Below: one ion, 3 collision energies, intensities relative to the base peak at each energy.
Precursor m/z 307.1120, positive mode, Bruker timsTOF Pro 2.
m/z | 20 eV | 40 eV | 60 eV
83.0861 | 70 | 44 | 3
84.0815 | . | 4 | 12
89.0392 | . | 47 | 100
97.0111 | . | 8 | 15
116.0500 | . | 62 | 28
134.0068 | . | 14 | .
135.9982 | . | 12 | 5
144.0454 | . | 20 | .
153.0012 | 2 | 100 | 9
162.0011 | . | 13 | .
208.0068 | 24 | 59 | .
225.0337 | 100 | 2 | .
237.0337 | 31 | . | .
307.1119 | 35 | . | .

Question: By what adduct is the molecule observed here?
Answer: [M+H]+
Question: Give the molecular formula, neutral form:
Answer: C15H18N2O3S
Question: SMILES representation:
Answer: N1(S(=O)(=O)c2ccccc2-c2ccno2)CCCC1(C)C
Question: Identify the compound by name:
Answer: 5-{2-[(2,2-dimethylpyrrolidin-1-yl)sulfonyl]phenyl}-1,2-oxazole
